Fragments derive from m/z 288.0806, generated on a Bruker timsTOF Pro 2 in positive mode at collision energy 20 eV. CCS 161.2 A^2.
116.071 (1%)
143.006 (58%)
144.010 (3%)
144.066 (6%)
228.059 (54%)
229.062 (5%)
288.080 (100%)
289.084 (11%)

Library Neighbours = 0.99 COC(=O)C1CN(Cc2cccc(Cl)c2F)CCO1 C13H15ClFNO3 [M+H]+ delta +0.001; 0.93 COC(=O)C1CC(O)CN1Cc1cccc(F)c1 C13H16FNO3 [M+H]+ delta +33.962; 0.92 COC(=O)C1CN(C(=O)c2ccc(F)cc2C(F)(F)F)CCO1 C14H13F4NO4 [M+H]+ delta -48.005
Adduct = [M+H]+
Formula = C13H15ClFNO3
Smiles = C1COC(C(=O)OC)CN1Cc1cc(F)ccc1Cl
